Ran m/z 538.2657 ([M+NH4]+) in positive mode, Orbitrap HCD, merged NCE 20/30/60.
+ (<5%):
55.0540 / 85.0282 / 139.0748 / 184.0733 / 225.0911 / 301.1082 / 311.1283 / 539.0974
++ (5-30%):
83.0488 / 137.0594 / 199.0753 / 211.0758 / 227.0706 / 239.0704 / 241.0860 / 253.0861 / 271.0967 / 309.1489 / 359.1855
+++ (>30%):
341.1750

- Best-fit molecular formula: C27H36O10
- What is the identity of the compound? Myricanol-15-glucoside
- Which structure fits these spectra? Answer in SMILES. COc1c2cc(c(OC3OC(CO)C(O)C(O)C3O)c1OC)CCCCC(O)CCc1ccc(O)c-2c1
